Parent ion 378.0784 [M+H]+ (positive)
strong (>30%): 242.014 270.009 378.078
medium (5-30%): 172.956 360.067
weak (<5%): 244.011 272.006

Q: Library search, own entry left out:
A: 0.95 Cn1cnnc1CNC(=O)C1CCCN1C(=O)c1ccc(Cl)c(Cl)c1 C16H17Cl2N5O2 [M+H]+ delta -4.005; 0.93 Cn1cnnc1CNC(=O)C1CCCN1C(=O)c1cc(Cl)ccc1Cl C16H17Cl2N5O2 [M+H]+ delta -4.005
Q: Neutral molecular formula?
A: C18H17Cl2N3O2
Q: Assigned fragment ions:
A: 360.067 C18H16Cl2N3O+; 270.009 C12H10Cl2NO2+; 242.014 C11H10Cl2NO+
Q: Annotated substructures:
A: amide; benzene ring; pyridine; pyrrolidine; aryl chloride
Q: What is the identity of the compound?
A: 1-(3,4-dichlorobenzoyl)-N-[(pyridin-2-yl)methyl]pyrrolidine-2-carboxamide
Q: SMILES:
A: c1c(C(=O)N2CCCC2C(=O)NCc2ccccn2)ccc(Cl)c1Cl
Q: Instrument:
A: Bruker timsTOF Pro 2
Q: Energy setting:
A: 20 eV
Q: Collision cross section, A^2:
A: 187.1
